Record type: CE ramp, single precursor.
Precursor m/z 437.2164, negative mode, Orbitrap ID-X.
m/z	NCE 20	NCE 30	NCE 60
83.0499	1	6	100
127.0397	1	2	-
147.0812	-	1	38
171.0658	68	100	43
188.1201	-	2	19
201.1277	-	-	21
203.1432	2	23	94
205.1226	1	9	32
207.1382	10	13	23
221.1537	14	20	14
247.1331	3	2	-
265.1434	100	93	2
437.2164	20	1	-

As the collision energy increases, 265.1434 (C15H21O4-) gives way to 83.0499 (C5H7O-) as the dominant ion.
adduct	[M-H]-
formula	C23H34O8
smiles	C(C=CC(=O)OC1C=C(C(=O)O)C(O)(CO)C2(C)CCCC(C)(C)C12)=CC(O)C(C)O
